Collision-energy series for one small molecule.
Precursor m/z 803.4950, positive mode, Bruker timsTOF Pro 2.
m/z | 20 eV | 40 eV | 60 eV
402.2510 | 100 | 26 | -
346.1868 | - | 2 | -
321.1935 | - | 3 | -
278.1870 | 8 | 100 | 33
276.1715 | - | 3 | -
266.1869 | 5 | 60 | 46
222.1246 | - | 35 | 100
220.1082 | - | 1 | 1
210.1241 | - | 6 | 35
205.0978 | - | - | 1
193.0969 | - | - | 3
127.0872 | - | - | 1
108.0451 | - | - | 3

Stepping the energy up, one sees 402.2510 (C21H32N5O3+) lose its lead to 222.1246 (C11H16N3O2+).
Which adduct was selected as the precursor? [2M+H]+
Key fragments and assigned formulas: 402.2510 C21H32N5O3+; 278.1870 C15H24N3O2+; 266.1869 C14H24N3O2+; 222.1246 C11H16N3O2+; 210.1241 C10H16N3O2+
Neutral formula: C21H31N5O3
Give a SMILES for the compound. COCCn1cc(C2C(CNC(=O)c3cccn3C)CC(=O)N2C(C)(C)C)cn1
